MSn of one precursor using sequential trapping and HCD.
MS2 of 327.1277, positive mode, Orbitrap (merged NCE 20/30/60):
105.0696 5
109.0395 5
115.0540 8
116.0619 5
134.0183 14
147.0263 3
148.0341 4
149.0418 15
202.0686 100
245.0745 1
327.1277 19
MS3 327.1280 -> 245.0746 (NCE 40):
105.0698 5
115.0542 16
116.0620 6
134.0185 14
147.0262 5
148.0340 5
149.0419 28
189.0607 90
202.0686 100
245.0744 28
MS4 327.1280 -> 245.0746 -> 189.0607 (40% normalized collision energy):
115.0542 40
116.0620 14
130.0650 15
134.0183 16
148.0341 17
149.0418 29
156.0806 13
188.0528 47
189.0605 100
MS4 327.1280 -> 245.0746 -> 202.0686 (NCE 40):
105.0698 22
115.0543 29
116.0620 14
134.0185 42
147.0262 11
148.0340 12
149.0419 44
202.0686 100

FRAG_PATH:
C17H19N4OS+ -(C4H6N2)-> C13H13N2OS+ -(C2H2NO)-> C11H11NS+
C17H19N4OS+ -(C4H6N2)-> C13H13N2OS+ -(CHNO)-> C12H12NS+
1. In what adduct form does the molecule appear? [M+H]+
2. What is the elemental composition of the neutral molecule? C17H18N4OS
3. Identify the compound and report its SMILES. Cc1sc(CCNC(=O)c2ccnn2C)nc1-c1ccccc1
